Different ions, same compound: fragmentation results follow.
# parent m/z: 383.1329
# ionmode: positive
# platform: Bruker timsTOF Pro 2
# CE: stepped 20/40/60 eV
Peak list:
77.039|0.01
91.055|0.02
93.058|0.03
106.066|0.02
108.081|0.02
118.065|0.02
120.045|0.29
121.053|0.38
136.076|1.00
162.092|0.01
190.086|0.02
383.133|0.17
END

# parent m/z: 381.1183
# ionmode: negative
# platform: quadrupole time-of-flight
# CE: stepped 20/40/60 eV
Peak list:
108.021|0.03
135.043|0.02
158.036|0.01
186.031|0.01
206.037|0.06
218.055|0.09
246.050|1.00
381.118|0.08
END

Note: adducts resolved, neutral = 382.1256 from 383.1329 as [M+H]+, 382.1256 from 381.1183 as [M-H]-.
Q: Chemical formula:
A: C17H17F3N4O3
Q: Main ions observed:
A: from the [M-H]- precursor, 246.050 C9H7F3N3O2-; 218.055 C8H7F3N3O-; 206.037 C9H5FN3O2-
Q: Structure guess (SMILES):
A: COc1ccccc1N1CC(C(=O)Nc2cnn(CC(F)(F)F)c2)CC1=O
